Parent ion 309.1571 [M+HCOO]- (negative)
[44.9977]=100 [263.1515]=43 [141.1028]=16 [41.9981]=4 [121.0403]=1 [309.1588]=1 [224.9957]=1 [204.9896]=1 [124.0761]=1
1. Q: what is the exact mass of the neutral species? 264.1586
2. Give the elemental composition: C13H20N4O2
3. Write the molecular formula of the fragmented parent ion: C14H21N4O4-
4. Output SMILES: Cn1cc(CC(=O)NC2(C(N)=O)CCCCC2)cn1
5. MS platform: Orbitrap ID-X
6. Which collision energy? stepped or merged NCE 15/20/60
